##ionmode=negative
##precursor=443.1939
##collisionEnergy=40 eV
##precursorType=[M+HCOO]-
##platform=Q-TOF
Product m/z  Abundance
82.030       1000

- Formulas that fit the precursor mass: C21H26N4O4 (+0.7 ppm), C16H27ClN8O2 (+2.9 ppm), C19H31FN4S2 (-4.3 ppm), C15H31ClN4O6 (+6.2 ppm); 86 CHNOPSFCl formulas within 10 ppm
- Neutral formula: C21H26N4O4
- For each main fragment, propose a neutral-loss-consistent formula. 82.030 C4H4NO-
- Neutral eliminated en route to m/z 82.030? C18H23N3O5
- Which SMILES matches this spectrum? Cc1cc(C(=O)NC2CCN(C(=O)CC(C)NC(=O)c3ccccc3)CC2)no1
